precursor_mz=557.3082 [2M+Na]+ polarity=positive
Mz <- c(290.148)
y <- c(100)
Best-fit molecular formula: C13H21N3O3. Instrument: Bruker timsTOF Pro 2. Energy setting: stepped 20/40/60 eV. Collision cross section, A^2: 239.5.
